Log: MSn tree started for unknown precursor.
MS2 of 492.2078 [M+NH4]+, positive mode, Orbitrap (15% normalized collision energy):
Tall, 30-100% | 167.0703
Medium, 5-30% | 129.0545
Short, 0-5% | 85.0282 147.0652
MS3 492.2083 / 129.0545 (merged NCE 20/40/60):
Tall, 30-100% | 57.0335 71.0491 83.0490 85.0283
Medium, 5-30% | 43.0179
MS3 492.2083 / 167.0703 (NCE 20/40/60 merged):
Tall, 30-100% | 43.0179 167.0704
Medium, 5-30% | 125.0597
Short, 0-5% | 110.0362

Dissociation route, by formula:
C21H34NO12+, minus C15H25NO9 gives C6H9O3+
C21H34NO12+, minus C12H23NO9 gives C9H11O3+
Provide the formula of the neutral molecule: C21H30O12. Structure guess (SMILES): COc1cc(C(C)=O)ccc1OC1OC(COC2OC(C)C(O)C(O)C2O)C(O)C(O)C1O.
